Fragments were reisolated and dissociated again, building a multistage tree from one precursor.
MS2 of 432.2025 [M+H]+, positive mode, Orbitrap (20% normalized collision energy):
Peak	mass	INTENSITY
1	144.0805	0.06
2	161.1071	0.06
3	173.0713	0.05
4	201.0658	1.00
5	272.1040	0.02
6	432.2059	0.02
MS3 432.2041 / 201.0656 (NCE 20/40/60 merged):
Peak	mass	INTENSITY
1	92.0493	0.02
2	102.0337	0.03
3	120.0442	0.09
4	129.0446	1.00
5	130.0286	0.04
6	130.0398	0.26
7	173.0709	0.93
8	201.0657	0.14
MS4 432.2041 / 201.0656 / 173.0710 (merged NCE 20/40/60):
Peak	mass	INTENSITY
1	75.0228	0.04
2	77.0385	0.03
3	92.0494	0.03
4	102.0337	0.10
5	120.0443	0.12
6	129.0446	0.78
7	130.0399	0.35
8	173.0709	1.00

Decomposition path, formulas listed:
C24H26N5O3+, minus C13H17N3O gives C11H9N2O2+, minus CO gives C10H9N2O+
1. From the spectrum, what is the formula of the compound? C24H25N5O3
2. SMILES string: CC(NC(=O)C(C)n1cnc2ccccc2c1=O)C(=O)NCCc1c[nH]c2ccccc12
